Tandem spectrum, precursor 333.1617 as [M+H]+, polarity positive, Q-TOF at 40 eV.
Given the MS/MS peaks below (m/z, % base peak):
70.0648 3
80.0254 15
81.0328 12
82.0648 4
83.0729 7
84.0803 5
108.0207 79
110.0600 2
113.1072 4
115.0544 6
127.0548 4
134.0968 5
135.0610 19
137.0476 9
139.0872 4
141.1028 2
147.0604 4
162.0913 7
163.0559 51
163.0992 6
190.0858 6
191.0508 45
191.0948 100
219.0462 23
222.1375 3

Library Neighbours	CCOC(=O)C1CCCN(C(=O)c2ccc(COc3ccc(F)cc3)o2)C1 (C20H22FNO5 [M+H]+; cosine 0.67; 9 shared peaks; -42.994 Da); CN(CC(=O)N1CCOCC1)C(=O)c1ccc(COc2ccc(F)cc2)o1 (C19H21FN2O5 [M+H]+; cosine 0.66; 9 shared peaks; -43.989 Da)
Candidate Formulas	C18H21FN2O3 (+2.4 ppm), C13H27F2O5P (-6.0 ppm), C26H20 (-6.3 ppm), C13H21F5N2O2 (+6.3 ppm), C9H25ClN6O5 (-9.2 ppm); 54 CHNOPSFCl formulas within 10 ppm
Formula	C18H21FN2O3
Precursor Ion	C18H22FN2O3+
Fragments	219.0462 C12H8FO3+; 191.0508 C11H8FO2+; 163.0559 C10H8FO+; 108.0207 C6H4O2+; 80.0254 C5H4O+
Groups	amide; secondary amine; benzene ring; piperidine; furan; aryl fluoride
Smiles	N(C)C1CCCN(C(=O)c2ccc(COc3ccc(F)cc3)o2)C1
